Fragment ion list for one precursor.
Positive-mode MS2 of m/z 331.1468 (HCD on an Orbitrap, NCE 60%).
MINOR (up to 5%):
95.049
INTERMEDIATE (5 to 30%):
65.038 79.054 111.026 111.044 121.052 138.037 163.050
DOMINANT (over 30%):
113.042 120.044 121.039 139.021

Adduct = [M+H]+
Neutral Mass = 330.1402
Formula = C18H22N2O2S
Rdbe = 9
Smiles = Cc1scc(C(=O)NN=Cc2ccc(OCC(C)C)cc2)c1C
